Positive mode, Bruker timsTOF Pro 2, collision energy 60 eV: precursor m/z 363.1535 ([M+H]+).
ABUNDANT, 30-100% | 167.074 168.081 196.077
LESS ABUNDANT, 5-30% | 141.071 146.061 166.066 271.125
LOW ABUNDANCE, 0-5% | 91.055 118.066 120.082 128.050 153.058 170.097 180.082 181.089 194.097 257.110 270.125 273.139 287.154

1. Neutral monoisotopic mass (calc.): 362.1453
2. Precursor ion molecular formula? C22H23N2OS+
3. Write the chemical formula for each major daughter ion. 287.154 C20H19N2+; 273.139 C19H17N2+; 271.125 C19H15N2+; 196.077 C13H10NO+; 168.081 C12H10N+; 167.074 C12H9N+; 166.066 C12H8N+; 146.061 C9H8NO+
4. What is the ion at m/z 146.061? C9H8NO+
5. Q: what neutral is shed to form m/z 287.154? C2H4OS
6. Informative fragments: 91.055 = benzyl/tropylium
7. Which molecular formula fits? C22H22N2OS
8. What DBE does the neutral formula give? 13
9. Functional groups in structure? amide; thioether; benzene ring; pyridine
10. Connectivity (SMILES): CSCc1cccc(NC(=O)c2cccc(-c3ccccn3)c2C)c1C
